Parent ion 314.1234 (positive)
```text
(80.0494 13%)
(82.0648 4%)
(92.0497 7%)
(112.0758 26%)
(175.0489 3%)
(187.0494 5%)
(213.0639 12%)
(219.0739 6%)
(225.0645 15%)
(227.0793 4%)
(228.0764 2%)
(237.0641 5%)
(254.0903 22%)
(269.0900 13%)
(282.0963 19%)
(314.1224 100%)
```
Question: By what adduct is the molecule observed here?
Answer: [M+H]+
Question: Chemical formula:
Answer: C13H14F3N5O
Question: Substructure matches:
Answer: methoxy; pyridine; pyrrolidine; trifluoromethyl
Question: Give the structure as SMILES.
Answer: COC1CN(c2cccc(C(F)(F)F)n2)CC1c1c[nH]nn1
Question: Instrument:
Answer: Bruker timsTOF Pro 2
Question: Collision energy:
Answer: 20 eV
Question: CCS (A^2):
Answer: 166.0
